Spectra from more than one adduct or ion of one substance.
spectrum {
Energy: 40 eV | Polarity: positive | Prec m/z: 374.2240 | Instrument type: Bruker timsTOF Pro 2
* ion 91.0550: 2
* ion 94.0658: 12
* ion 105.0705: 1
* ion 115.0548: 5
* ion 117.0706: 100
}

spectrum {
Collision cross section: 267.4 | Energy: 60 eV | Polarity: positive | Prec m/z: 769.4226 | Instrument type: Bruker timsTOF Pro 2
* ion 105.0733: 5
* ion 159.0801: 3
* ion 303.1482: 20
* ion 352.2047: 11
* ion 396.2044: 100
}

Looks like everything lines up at 373.2167 from 374.2240 as [M+H]+, 373.2167 from 769.4226 as [2M+Na]+ neutral.
- Which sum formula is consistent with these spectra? C24H27N3O
- Annotated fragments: from the [2M+Na]+ precursor, 396.2044 C24H27N3NaO+
- Tentative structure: C1CC(N(Cc2ccc(C)cc2)C(=O)NCc2cccn2C)c2ccccc21
